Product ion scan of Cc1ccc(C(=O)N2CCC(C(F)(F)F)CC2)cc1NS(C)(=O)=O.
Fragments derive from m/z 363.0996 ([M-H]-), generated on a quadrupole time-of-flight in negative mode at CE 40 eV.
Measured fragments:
strong (>30%): 285.123 [C14H16F3N2O-] 363.100 [C15H18F3N2O3S-] 284.114 [C14H15F3N2O-] 78.986 [CH3O2S-]
medium (5-30%): 265.116 [C14H15F2N2O-] 63.963 [O2S-]
weak (<5%): 76.971 [CHO2S-] 225.103 257.127 [C13H16F3N2-]
